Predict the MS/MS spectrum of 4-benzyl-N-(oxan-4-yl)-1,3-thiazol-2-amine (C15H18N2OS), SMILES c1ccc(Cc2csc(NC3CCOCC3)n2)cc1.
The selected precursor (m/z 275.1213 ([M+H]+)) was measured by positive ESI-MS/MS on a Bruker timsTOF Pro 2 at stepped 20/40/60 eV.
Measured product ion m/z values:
- over 30%: 275.122 [C15H19N2OS+]
- 5 to 30%: 70.995 91.054 [C7H7+] 113.017 [C4H5N2S+] 125.017 [C5H5N2S+] 191.064 [C10H11N2S+] 203.064 [C11H11N2S+]
- up to 5%: 67.054 [C5H7+] 85.065 [C5H9O+] 86.006 [C3H4NS+]
